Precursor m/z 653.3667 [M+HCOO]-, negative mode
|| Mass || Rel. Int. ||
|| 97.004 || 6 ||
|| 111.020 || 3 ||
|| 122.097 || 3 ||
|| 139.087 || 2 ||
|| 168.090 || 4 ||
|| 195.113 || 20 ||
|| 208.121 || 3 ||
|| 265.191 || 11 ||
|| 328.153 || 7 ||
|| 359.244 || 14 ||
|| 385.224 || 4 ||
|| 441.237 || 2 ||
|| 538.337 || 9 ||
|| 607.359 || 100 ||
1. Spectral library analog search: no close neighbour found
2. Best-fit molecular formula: C33H48N6O5
3. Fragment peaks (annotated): 607.359 C33H47N6O5-, 538.337 C30H44N5O4-, 385.224 C21H29N4O3-, 265.191 C15H25N2O2-, 195.113 C10H15N2O2-
4. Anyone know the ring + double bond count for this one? 13
5. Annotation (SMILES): CCC(C)C(NC(=O)C(CC1CCCCC1)NC(=O)c1ccno1)C(=O)NCc1cccc(C(=O)N2CCC(CN)CC2)c1
6. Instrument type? Orbitrap ID-X
7. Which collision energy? merged NCE 15/20/60
